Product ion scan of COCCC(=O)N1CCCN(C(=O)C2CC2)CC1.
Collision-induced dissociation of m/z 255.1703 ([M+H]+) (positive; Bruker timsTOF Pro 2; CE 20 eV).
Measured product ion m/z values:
69.035,31
101.108,113
126.092,115
144.103,48
152.108,44
155.119,386
169.134,1000
187.145,984
223.145,937
255.171,514
CCS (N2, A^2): 153.1
